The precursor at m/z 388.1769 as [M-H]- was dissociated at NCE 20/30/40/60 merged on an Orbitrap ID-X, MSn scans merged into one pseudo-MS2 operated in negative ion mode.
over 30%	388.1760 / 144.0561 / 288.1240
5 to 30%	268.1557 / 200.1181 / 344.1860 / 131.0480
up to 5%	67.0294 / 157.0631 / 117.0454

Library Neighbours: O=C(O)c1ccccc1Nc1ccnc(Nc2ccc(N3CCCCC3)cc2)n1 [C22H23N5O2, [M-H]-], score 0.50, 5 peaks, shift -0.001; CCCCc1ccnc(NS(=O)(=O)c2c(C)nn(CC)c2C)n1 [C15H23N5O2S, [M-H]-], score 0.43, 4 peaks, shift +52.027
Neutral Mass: 389.1852
Candidate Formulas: C17H31F4NS2 (+2.0 ppm), C22H23N5O2 (-2.6 ppm), C14H25ClFN9O (-3.3 ppm), C16H27F4NO5 (+4.2 ppm); 37 CHNOPSFCl formulas within 5 ppm
Formula: C22H23N5O2
Smiles: c1(Nc2ccnc(Nc3ccc(N4CCCCC4)cc3)n2)cccc(C(=O)O)c1
